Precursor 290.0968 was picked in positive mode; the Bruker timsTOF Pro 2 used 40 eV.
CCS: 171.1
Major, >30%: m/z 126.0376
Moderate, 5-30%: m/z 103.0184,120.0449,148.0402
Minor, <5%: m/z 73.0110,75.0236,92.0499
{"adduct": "[M+H]+", "neutral_mass": "289.0885", "formula": "C14H15N3O2S", "rdbe": "9", "smiles": "Cc1csc(CCNC(=O)c2ccc(C(N)=O)cc2)n1"}
